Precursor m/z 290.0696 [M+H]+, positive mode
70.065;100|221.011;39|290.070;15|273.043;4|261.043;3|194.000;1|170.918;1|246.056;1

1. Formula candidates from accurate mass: C7H12ClN9S (-0.6 ppm), C14H12ClN3O2 (+1.8 ppm), C13H17Cl2NO2 (-4.5 ppm); 21 CHNOPSFCl formulas within 5 ppm
2. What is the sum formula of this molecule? C14H12ClN3O2
3. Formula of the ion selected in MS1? C14H13ClN3O2+
4. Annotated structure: O=c1nc(C2CCCN2)[nH]c2c1oc1ccc(Cl)cc12
5. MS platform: Orbitrap ID-X
6. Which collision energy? 30% (normalized)
